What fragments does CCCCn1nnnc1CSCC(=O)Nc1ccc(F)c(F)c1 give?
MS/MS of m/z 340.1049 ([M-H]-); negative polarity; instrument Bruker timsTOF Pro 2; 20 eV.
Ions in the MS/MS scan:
(128.0316 999)  (340.1041 830)  (306.1173 530)  (170.0417 162)  (157.0803 112)  (297.0885 101)  (160.0035 95)  (255.0761 83)  (214.0134 64)  (97.0775 63)  (83.9914 20)
